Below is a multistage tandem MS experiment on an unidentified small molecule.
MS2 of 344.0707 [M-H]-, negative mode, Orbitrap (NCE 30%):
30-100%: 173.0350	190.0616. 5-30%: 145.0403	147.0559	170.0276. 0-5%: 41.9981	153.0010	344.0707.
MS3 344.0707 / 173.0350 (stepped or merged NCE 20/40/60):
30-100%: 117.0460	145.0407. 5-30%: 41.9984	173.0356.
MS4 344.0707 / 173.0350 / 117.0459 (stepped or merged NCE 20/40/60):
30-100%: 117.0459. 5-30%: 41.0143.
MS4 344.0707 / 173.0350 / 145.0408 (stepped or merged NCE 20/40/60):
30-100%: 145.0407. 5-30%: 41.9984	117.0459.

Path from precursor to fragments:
C16H14N3O4S-, minus C7H9NO2S gives C9H5N2O2-, minus C2O2 gives C7H5N2-
C16H14N3O4S-, minus C7H9NO2S gives C9H5N2O2-, minus CO gives C8H5N2O-
Deduce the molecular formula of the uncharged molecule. C16H15N3O4S
Give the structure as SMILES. O=C(O)CC(NC(=O)Cn1c(=O)[nH]c2ccccc21)c1cccs1
